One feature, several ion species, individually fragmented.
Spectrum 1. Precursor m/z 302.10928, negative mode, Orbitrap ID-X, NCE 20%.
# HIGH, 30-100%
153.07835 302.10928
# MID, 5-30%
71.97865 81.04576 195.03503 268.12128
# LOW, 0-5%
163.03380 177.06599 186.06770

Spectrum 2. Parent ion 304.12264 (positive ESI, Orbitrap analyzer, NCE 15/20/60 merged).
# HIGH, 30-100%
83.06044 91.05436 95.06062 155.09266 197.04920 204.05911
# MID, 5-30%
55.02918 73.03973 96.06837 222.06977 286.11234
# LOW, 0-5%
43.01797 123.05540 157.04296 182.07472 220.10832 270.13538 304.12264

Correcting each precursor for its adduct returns 303.1166 from 302.10928 as [M-H]-, 303.1154 from 304.12264 as [M+H]+.
{"formula": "C14H17N5OS", "fragments": "from the [M+H]+ precursor, 204.05911 C10H10N3S+, 155.09266 C6H11N4O+, 95.06062 C5H7N2+, 91.05436 C7H7+, 83.06044 C4H7N2+", "smiles": "Cc1ccn(CC(=O)NNC(=S)NCc2ccccc2)n1", "name": "N-benzyl-2-[(3-methyl-1H-pyrazol-1-yl)acetyl]hydrazinecarbothioamide"}
